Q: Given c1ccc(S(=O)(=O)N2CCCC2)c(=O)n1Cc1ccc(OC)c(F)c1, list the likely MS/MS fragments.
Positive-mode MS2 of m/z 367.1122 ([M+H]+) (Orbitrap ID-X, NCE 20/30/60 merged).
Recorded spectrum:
139.055 999 C8H8FO+
109.044 519 C7H6F+
111.060 115 C7H8F+
367.112 109 C17H20FN2O4S+
137.051 90
125.039 37 C7H6FO+
127.055 30 C7H8FO+
91.054 22 C7H7+
83.029 21 C5H4F+
